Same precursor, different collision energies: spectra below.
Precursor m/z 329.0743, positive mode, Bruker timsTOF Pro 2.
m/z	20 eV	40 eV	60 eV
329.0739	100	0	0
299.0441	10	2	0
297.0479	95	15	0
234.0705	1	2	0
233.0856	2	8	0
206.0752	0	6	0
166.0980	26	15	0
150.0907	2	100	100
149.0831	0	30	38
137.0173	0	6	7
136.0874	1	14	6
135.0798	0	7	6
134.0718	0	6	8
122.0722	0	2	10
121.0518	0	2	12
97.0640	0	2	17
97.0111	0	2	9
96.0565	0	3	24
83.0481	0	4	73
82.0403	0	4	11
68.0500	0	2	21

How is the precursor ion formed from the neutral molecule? [M+H]+. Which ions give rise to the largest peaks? 297.0479 C11H13N4O2S2+; 166.0980 C8H12N3O+; 149.0831 C7H9N4+; 136.0874 C7H10N3+; 121.0518 C5H5N4+; 96.0565 C4H6N3+; 82.0403 C3H4N3+; 68.0500 C4H6N+. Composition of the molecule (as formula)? C12H16N4O3S2. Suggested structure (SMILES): COCc1nc2n(n1)CCCC2NS(=O)(=O)c1cccs1.
